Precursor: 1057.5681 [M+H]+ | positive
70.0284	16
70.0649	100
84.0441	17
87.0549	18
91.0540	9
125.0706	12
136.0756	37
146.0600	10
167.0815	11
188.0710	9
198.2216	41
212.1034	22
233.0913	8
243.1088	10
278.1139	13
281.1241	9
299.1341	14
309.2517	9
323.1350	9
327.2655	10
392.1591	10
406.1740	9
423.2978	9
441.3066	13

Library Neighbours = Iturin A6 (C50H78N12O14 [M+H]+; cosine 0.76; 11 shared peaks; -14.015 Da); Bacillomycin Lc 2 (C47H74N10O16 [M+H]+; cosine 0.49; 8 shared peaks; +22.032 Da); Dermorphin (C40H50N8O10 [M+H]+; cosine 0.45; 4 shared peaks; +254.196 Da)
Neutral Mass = 1056.5604
Formula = C49H76N12O14
Diagnostic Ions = 136.0756 = tyrosine immonium; 91.0540 = benzyl/tropylium; 70.0649 = pyrrolinium (proline/pyrrolidine immonium)
Class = Carboxylic acids and derivatives / Amino acids, peptides, and analogues
Np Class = Amino acids and Peptides; Oligopeptides; Cyclic peptides
Name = Iturin A4
Smiles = CC(C)CCCCCCCCCC1CC(=O)NC(CC(N)=O)C(=O)NC(Cc2ccc(O)cc2)C(=O)NC(CC(N)=O)C(=O)NC(CCC(N)=O)C(=O)N2CCCC2C(=O)NC(CC(N)=O)C(=O)NC(CO)C(=O)N1
Main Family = Bacillaceae
Instrument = Orbitrap ID-X, MSn scans merged into one pseudo-MS2
Collision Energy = NCE 20/30/40/60 merged
